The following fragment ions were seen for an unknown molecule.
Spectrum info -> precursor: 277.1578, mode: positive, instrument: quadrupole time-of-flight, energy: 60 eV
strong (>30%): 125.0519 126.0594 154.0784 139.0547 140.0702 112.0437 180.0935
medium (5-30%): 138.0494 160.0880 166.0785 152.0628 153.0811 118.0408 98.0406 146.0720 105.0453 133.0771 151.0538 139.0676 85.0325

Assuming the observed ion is [M+H]+, M is 277.1578 - 1.0073 = 276.1505 Da.
For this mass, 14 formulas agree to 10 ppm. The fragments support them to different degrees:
C12H24N2O3S -0.9 ppm, 63%
C10H18F2N6O -1.8 ppm, 74%
C13H17FN6 +2.4 ppm, 84%
C10H21FN6S -9.9 ppm, 66%
C13H17FN6 (+2.4 ppm, RDBE 8) gives the best fit to the product ions.
Formulas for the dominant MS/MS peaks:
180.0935 C9H11FN3+, loss of C4H7N3
166.0785 C8H9FN3+, loss of C5H9N3
160.0880 C9H10N3+, loss of C4H8FN3
154.0784 C7H9FN3+, loss of C6H9N3
126.0594 C6H7FN2+, loss of C7H11N4
125.0519 C6H6FN2+, loss of C7H12N4
112.0437 C5H5FN2+, loss of C8H13N4
Annotated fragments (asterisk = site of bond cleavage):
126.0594 *c1ncnc(CC)c1F
125.0519 *c1ncnc(CC)c1F
112.0437 *Cc1ncnc(*)c1F
Spectrum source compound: CCc1ncnc(N2CCC(n3ccnn3)CC2)c1F, C13H17FN6.
Isomers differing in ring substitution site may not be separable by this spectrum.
